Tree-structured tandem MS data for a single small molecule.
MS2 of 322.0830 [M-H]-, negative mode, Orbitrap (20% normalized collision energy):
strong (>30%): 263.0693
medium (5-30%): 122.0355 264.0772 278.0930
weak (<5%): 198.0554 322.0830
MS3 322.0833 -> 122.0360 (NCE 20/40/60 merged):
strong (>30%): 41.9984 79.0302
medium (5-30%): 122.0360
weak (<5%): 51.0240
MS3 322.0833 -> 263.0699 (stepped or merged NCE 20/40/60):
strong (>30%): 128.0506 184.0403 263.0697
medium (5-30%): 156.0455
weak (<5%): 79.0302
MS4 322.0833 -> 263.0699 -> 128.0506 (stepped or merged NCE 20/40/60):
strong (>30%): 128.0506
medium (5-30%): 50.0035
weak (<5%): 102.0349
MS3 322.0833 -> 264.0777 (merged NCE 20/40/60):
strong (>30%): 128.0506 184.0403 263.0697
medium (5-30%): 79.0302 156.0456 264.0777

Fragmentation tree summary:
C17H12N3O4- -(C12H8O3)-> C5H4N3O-
C17H12N3O4- -(C2H3O2)-> C15H9N3O2- -(C6H3N2O2)-> C9H6N-
C17H12N3O4- -(C2H2O2)-> C15H10N3O2-
1. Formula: C17H13N3O4
2. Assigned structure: O=C(O)COc1ccc(NC(=O)c2ccnnc2)c2ccccc12
